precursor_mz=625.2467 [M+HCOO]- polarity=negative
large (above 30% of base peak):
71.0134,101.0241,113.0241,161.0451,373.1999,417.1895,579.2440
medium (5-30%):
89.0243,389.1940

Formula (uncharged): C29H40O12
Which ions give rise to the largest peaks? 579.2440 C29H39O12-, 373.1999 C22H29O5-, 161.0451 C6H9O5-
Precursor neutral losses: CH2O2 (formic acid from the adduct) to 579.2440
Fingerprint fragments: 113.0241 = hexuronic-acid or hexose ring fragment
SMILES: O=c1ccc(C2C(O)CC3(O)C4CCC5(OC6OC(CO)C(O)C(O)C6O)C6OC6CCC5(O)C4CCC23C)co1
Which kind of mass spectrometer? Orbitrap ID-X
Which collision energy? NCE 30%
